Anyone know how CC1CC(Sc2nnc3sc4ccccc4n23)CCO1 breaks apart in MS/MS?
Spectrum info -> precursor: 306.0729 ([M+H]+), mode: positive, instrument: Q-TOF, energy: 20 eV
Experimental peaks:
HIGH (>30%): m/z 208.0005 306.0737
MID (5-30%): m/z 81.0701 99.0807 109.0454
LOW (<5%): m/z 220.0003
Ion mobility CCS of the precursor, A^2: 165.2
